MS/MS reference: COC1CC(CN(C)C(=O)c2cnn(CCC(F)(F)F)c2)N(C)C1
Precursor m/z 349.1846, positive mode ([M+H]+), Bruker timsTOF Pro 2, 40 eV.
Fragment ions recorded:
big peaks: 96.0810,128.1075,191.0434 | mid-size peaks: 81.0573,82.0651,94.0654,95.0242 | small peaks: 68.0495,79.0543,80.0495,85.0648,114.0916,317.1572,349.1827
Collision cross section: 176.9
